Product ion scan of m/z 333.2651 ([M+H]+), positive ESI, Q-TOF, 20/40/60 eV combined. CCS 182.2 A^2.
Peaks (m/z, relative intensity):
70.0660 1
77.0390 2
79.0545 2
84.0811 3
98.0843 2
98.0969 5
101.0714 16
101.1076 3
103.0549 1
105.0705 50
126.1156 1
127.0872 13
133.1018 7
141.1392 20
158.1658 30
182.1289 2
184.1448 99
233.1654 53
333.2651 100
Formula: C19H32N4O. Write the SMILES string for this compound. Cc1cccc(C(C)CNC(=O)NC(C)CN2CCN(C)CC2)c1. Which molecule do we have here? 1-[2-(3-methylphenyl)propyl]-3-[1-(4-methylpiperazin-1-yl)propan-2-yl]urea.
